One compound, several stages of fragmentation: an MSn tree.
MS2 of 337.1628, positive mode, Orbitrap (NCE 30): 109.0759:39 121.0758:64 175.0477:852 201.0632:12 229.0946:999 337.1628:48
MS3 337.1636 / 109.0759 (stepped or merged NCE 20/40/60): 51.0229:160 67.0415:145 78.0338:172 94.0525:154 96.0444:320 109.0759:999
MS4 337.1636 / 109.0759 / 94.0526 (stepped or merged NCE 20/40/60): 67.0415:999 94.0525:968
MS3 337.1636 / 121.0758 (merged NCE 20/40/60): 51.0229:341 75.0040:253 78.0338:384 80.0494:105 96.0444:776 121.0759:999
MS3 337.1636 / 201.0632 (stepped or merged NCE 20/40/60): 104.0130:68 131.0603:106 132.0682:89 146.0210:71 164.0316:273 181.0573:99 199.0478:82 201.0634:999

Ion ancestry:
C17H20F3N4+, minus C11H11F3N2 gives C6H9N2+, minus CH3 gives C5H6N2+
C17H20F3N4+, minus C10H11F3N2 gives C7H9N2+
C17H20F3N4+, minus C8H12N2 gives C9H8F3N2+
1. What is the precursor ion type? [M+H]+
2. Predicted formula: C17H19F3N4
3. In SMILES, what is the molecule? CN(c1ccccn1)C1CCN(c2ccc(C(F)(F)F)cn2)CC1
4. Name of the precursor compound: N-methyl-N-{1-[5-(trifluoromethyl)pyridin-2-yl]piperidin-4-yl}pyridin-2-amine
